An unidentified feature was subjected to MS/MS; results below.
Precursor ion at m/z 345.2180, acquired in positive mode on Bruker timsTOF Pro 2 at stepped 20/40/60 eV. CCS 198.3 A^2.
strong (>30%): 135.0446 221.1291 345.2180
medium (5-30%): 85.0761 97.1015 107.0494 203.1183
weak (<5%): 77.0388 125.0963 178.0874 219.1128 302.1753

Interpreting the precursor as [M+H]+ gives M = 345.2180 - 1.0073, i.e. 344.2107 Da.
27 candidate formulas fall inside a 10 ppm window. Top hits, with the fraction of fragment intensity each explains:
C13H28N8OS +0.1 ppm, 69%
C20H28N2O3 +2.1 ppm, 99%
C15H29ClN6O +4.6 ppm, 98%
C14H29N6O2P +5.1 ppm, 96%
C13H25FN8O2 +6.6 ppm, 94%
Record: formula C20H28N2O3; mass accuracy +2.1 ppm; RDBE 8; chosen by fragment support.
Main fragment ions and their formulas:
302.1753 C18H24NO3+, loss of C2H5N
221.1291 C12H17N2O2+, loss of C8H12O
203.1183 C12H15N2O+, loss of C8H14O2
135.0446 C8H7O2+, loss of C12H22N2O
125.0963 C8H13O+, loss of C12H16N2O2
107.0494 C7H7O+, loss of C13H22N2O2
97.1015 C7H13+, loss of C13H16N2O3
85.0761 C4H9N2+, loss of C16H20O3
Substructures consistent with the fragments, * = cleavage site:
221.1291 *N1CCN(Cc2ccc(C(=O)O)cc2)CC1
135.0446 *Cc1ccc(C(=O)O)cc1
125.0963 *C(=O)CC1CCCCC1
107.0494 *C(=O)c1ccc(*)cc1
Top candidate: 4-{[4-(2-cyclohexylacetyl)piperazin-1-yl]methyl}benzoic acid, C20H28N2O3, SMILES O=C(O)c1ccc(CN2CCN(C(=O)CC3CCCCC3)CC2)cc1
